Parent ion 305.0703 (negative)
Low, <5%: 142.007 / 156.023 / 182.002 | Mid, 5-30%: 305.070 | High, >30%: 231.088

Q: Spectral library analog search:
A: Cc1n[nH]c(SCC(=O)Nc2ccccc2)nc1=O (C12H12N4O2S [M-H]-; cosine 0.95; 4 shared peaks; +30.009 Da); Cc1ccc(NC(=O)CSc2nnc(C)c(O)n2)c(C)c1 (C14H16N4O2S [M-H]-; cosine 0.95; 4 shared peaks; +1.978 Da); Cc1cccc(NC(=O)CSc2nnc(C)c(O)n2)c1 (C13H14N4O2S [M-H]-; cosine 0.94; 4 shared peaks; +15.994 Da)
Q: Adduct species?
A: [M-H]-
Q: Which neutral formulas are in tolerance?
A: C7H17Cl2FN6O2 (+0.6 ppm), C13H14N4O3S (-3.5 ppm), C7H19ClN4O5S (+3.6 ppm), C12H22Cl2F2S (-3.8 ppm), C11H13F3N4OS (+4.4 ppm); 32 CHNOPSFCl formulas within 5 ppm
Q: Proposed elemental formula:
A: C13H14N4O3S
Q: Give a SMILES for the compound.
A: COc1cccc(NC(=O)CSc2nc(=O)cc(N)[nH]2)c1
Q: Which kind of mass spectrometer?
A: Orbitrap ID-X
Q: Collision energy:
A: 20% (normalized)
